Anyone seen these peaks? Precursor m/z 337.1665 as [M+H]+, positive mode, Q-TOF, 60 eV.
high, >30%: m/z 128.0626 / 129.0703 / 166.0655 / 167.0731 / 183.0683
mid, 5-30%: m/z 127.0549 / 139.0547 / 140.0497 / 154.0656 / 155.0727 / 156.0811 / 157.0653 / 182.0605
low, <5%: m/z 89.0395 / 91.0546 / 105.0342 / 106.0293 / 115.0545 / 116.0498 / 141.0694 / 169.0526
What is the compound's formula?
C19H20N4O2
Functional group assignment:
amide, benzene ring, pyrrolidine
Compound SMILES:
Cc1noc(C2CCN(C(=O)c3c[nH]cc3Cc3ccccc3)C2)n1
